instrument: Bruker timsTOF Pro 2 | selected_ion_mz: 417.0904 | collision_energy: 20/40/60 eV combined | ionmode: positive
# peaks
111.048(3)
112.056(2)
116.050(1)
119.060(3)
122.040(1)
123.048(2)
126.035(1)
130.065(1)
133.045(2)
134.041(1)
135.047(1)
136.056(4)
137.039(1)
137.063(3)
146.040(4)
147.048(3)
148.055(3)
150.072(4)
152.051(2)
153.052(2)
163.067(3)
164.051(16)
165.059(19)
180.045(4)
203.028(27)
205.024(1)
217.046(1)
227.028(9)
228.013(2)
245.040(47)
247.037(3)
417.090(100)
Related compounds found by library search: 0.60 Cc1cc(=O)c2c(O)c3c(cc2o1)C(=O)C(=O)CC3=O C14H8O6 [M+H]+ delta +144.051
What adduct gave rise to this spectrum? [M+H]+
Neutral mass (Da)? 416.0818
Formula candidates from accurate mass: C10H18ClF5N6O2S (+2.5 ppm), C18H16F4N2O3S (+3.2 ppm), C12H25Cl2F2N2O5P (-3.6 ppm), C10H24ClF2N4O5PS (-7.3 ppm); 274 CHNOPSFCl formulas within 10 ppm
What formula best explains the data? C18H16F4N2O3S
Fragmentation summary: 227.028 C9H8FN2O2S+, 203.028 C7H8FN2O2S+, 164.051 C9H7FNO+, 150.072 C9H9FN+, 146.040 C9H5FN+
Structural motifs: lactam; sulfonamide; benzene ring; trifluoromethyl; aryl fluoride
Compound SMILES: O=C1CCc2cc(S(=O)(=O)NC(C)c3ccccc3C(F)(F)F)c(F)cc2N1
